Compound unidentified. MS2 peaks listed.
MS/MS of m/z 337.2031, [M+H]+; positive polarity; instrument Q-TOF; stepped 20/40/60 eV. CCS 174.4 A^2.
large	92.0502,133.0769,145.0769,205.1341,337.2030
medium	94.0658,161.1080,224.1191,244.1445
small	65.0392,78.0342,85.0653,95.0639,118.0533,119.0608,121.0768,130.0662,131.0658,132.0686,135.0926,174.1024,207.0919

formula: C20H24N4O
smiles: Cc1nc2ccccn2c1CN(Cc1cccnc1)CC1CCCO1
name: ({2-methylimidazo[1,2-a]pyridin-3-yl}methyl)[(oxolan-2-yl)methyl][(pyridin-3-yl)methyl]amine
